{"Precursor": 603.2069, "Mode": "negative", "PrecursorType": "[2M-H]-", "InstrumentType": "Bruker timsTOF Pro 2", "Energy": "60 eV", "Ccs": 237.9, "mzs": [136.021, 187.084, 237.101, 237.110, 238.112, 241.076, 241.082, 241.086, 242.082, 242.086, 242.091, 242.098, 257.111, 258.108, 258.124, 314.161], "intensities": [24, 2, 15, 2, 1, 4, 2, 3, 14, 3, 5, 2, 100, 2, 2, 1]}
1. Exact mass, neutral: 302.1067
2. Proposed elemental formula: C16H15FN2O3
3. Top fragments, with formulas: 242.082 C14H12NO3-; 136.021 C7H3FNO-
4. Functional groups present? carboxylic acid, amide, aniline nitrogen, benzene ring, aryl fluoride
5. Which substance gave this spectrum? 5-[3-(dimethylamino)benzamido]-2-fluorobenzoic acid
6. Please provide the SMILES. CN(C)c1cccc(C(=O)Nc2ccc(F)c(C(=O)O)c2)c1
